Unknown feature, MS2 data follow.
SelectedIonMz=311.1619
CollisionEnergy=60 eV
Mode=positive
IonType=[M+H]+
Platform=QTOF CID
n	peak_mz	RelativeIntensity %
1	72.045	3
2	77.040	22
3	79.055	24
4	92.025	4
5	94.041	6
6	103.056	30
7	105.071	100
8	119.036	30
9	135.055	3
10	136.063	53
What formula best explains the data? C16H18N6O. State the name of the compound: 3-(6-amino-9H-purin-9-yl)-N-(1-phenylethyl)propanamide. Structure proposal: CC(NC(=O)CCn1cnc2c(N)ncnc21)c1ccccc1.
